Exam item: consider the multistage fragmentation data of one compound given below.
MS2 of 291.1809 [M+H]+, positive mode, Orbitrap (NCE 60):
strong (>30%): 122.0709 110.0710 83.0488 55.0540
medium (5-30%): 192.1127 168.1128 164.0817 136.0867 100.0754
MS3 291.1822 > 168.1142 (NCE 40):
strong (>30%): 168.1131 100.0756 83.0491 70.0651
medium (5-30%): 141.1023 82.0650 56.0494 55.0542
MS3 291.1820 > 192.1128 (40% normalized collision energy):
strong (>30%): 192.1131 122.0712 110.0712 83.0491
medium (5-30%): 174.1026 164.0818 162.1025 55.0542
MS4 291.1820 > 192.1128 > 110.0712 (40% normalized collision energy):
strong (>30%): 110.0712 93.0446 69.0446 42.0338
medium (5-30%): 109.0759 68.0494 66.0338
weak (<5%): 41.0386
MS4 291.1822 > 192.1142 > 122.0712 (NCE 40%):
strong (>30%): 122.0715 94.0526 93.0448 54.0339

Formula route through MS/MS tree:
C15H23N4O2+ -(C7H9NO)-> C8H14N3O+
C15H23N4O2+ -(C5H9NO)-> C10H14N3O+ -(C5H6O)-> C5H8N3+
C15H23N4O2+ -(C5H9NO)-> C10H14N3O+ -(C4H6O)-> C6H8N3+
formula: C15H22N4O2
smiles: Cc1nccc(NC2COCCC2NC(=O)C2CC2C)n1
